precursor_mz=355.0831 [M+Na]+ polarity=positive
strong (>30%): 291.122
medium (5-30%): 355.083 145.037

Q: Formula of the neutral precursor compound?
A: C15H16N4O3S
Q: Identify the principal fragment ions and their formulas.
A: 291.122 C15H16N4NaO+; 145.037 C6H6N2NaO+
Q: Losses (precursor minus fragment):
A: O2S (sulfur dioxide) to 291.122
Q: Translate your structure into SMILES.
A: CN1c2ccccc2N(CCNC(=O)c2ccccn2)S1(=O)=O
Q: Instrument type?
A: Orbitrap ID-X
Q: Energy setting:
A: NCE 20%
